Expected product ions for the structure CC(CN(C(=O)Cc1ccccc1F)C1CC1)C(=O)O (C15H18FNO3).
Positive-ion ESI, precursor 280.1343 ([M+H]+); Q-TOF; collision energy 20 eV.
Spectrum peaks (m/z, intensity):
70.0663 0.14 = C4H8N+, 98.0974 0.05 = C6H12N+, 109.0455 0.45 = C7H6F+, 126.0920 0.79 = C7H12NO+, 144.1027 1.00 = C7H14NO2+, 176.0878 0.03 = C11H11FN+, 206.0982 0.32 = C12H13FNO+, 234.1287 0.02 = C14H17FNO+, 262.1249 0.91 = C15H17FNO2+, 280.1357 0.04 = C15H19FNO3+
CCS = 157.8
